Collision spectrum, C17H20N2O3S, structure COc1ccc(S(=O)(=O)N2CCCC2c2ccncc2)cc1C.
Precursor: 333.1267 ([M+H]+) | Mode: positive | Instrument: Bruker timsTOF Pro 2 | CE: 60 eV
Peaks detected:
<mz_values>77.0385 78.0341 79.0418 80.0494 91.0545 92.0496 93.0574 104.0496 105.0453 105.0572 106.0652 117.0574 118.0628 119.0608 120.0812 130.0649 131.0614 132.0687 145.0765 147.0924</mz_values>
<intensity_values>45 28 261 476 136 118 524 125 138 30 134 30 157 793 252 83 63 272 431 999</intensity_values>
